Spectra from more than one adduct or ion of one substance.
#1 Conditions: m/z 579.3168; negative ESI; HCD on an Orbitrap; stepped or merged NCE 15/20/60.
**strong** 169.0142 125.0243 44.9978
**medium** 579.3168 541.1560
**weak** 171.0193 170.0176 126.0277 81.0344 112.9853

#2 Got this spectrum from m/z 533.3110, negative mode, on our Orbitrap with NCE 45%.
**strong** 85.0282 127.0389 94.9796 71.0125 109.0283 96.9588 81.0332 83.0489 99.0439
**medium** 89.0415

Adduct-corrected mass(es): 534.3186 from 579.3168 as [M+HCOO]-, 534.3183 from 533.3110 as [M-H]-.
Formula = C30H46O8
Fragments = from the [M-H]- precursor, 127.0389 C6H7O3-, 109.0283 C6H5O2-, 85.0282 C4H5O2-, 81.0332 C5H5O-, 71.0125 C3H3O2-
Class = Steroid lactones
Np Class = Terpenoids; Steroids
Smiles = COC1C(O)C(C)OC(OC2CCC3(C)C(CCC4C3CCC3(C)C(C5=CC(=O)OC5)CCC43O)C2)C1O
Name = Neriifolin
Main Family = Apocynaceae
